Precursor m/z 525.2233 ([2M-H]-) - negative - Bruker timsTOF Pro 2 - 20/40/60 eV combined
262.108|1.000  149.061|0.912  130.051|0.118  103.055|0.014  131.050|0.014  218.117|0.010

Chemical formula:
C14H17NO4
Which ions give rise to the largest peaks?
262.108 C14H16NO4-, 130.051 C5H8NO3-
Propose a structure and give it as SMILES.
O=C(O)C1COCCN1C(=O)CCc1ccccc1
